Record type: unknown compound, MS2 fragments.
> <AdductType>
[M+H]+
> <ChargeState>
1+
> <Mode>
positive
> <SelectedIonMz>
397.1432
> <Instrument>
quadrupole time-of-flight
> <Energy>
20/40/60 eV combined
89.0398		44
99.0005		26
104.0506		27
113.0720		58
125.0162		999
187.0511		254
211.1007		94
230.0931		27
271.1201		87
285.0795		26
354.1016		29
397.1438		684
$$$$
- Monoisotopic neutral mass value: 396.1353
- PRECURSOR_FORMULA: C21H22ClN4O2+
- Anyone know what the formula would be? C21H21ClN4O2
- Groups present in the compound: amide, tertiary amine, benzene ring, piperazine, pyrazole, aryl chloride
- Resolved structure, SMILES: O=C(c1nn(-c2ccccc2)cc1O)N1CCN(Cc2ccc(Cl)cc2)CC1
